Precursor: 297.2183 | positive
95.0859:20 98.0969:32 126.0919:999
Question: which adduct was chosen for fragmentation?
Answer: [M+H]+
Question: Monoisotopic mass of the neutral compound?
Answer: 296.2100
Question: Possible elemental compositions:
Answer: C16H28N2O3 (+3.5 ppm), C14H25FN6 (-4.9 ppm), C11H29ClN6O (+6.4 ppm); 11 CHNOPSFCl formulas within 10 ppm
Question: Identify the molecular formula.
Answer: C16H28N2O3
Question: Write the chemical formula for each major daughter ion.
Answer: 126.0919 C7H12NO+, 98.0969 C6H12N+
Question: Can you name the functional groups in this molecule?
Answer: amide, lactam, methoxy
Question: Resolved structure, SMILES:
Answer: CCC(C(=O)NC1CC(C)(OC)C1(C)C)N1CCCC1=O
Question: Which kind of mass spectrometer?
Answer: Bruker timsTOF Pro 2
Question: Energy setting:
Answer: 40 eV
